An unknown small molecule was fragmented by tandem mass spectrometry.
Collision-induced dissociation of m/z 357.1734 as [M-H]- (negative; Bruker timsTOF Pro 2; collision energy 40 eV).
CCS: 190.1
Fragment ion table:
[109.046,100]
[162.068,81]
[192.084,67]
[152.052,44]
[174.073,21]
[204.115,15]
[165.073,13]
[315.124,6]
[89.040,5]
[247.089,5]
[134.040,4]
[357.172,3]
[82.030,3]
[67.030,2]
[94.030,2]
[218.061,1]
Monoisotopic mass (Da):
358.1805
Ion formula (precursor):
C19H22FN4O2-
Formula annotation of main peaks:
192.084 C11H11FNO-; 152.052 C8H7FNO-; 109.046 C7H6F-
Propose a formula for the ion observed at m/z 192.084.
C11H11FNO-
What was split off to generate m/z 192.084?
C8H11N3O
Elemental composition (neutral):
C19H23FN4O2
Calculate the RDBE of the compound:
10
Notes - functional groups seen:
amide, lactam, benzene ring, pyrazole, aryl fluoride
Proposed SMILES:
Cc1ccc(C(=O)NC2CCC(=O)NC2c2ccnn2C(C)C)cc1F
